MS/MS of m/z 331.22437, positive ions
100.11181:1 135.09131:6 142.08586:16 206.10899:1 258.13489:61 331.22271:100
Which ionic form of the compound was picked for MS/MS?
[M+H]+
Monoisotopic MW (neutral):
330.2168
Based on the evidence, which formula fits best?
C17H26N6O
Peak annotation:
258.13489 C13H16N5O+
Which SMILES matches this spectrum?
CCN(CC)CCNC(=O)c1cc(N2CCCC2)n2nccc2n1
Chemical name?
N-[2-(DIETHYLAMINO)ETHYL]-7-(PYRROLIDIN-1-YL)PYRAZOLO[1,5-A]PYRIMIDINE-5-CARBOXAMIDE
MS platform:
Orbitrap ID-X
Energy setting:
20% (normalized)
